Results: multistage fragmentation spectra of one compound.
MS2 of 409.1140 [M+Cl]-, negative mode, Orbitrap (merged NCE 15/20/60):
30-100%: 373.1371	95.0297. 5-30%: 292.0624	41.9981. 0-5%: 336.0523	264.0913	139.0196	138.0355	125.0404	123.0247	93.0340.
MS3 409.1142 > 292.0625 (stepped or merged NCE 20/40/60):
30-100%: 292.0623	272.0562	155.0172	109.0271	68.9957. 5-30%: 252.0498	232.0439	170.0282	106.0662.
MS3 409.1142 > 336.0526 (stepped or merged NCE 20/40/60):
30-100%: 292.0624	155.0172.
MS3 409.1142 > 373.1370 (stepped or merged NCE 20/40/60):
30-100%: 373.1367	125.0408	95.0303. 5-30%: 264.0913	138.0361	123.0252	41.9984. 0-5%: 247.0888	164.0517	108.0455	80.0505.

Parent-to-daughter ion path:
C20H20ClF2N2O3- -(ClH)-> C20H19F2N2O3-
FORMULA	C20H20F2N2O3
SMILES	O=C(NOCc1ccc(F)cc1)C1CCCN(C(=O)c2ccc(F)cc2)C1
